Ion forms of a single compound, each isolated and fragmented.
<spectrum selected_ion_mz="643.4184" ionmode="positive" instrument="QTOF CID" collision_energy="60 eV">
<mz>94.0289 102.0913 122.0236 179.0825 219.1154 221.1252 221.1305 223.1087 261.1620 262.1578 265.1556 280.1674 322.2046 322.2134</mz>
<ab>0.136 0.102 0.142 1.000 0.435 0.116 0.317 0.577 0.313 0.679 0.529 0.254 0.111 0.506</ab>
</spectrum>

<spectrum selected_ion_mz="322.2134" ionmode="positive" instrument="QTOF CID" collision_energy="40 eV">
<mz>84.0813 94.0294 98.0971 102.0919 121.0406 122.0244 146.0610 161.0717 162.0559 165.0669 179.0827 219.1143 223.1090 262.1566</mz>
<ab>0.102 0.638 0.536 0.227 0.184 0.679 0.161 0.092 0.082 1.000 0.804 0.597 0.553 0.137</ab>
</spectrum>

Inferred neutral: 321.2056 from 643.4184 as [2M+H]+; 321.2061 from 322.2134 as [M+H]+
What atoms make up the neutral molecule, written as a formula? C17H27N3O3
Which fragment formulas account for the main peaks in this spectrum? from the [M+H]+ precursor, 219.1143 C12H15N2O2+; 179.0827 C9H11N2O2+; 165.0669 C8H9N2O2+; 122.0244 C6H4NO2+; 94.0294 C5H4NO+
Predicted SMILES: CC(C)Oc1cccnc1C(=O)N1CC(C)N(CCO)C(C)C1
